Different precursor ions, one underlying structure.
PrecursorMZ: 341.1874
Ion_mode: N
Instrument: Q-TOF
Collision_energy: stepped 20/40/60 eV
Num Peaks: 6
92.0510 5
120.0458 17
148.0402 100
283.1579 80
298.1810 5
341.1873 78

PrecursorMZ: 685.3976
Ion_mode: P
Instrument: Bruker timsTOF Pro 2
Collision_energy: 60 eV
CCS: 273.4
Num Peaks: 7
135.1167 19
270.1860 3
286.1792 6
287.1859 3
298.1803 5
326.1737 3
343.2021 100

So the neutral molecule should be 342.1947 from 341.1874 as [M-H]-, 342.1952 from 685.3976 as [2M+H]+.
formula: C20H26N2O3
fragments: from the [M-H]- precursor, 298.1810 C19H24NO2-; 283.1579 C18H21NO2-; 148.0402 C8H6NO2-; 120.0458 C7H6NO-; 92.0510 C6H6N-
smiles: Cc1cc(OCC(N)=O)ccc1NC(=O)C12CC3CC(CC(C3)C1)C2
